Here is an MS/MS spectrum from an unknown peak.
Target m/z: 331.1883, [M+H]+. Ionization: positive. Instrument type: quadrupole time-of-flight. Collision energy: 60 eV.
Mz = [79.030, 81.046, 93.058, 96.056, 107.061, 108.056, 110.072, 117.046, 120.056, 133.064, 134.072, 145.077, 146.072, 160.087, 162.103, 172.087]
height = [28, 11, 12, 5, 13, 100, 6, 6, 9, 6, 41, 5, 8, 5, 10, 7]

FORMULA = C16H22N6O2
SMILES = COCCn1ccc(NC(=O)C2CCN(c3cnccn3)CC2)n1
